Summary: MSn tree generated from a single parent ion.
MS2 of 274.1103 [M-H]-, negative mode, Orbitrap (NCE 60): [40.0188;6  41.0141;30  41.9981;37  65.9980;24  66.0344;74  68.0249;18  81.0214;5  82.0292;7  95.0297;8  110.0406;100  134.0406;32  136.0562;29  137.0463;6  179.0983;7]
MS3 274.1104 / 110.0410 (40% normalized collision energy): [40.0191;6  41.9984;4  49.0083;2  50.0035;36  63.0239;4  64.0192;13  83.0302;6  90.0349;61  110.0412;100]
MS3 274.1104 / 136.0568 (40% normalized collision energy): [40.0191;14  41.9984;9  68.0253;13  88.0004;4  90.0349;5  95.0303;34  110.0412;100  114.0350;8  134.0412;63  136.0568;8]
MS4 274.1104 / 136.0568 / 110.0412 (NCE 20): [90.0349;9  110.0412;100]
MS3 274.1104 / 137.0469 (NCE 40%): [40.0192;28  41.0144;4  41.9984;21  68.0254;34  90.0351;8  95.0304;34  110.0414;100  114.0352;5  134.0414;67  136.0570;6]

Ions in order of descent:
C13H13FN5O-, minus C7H8N4O gives C6H5FN-
C13H13FN5O-, minus C5H6N4O gives C8H7FN-, minus C2H2 gives C6H5FN-
C13H13FN5O-, minus C8H8FN gives C5H5N4O-
Best-fit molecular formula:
C13H14FN5O
Title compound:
1-(4-fluorophenyl)-4-(1H-1,2,3-triazole-4-carbonyl)piperazine
In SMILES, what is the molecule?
O=C(c1cn[nH]n1)N1CCN(c2ccc(F)cc2)CC1
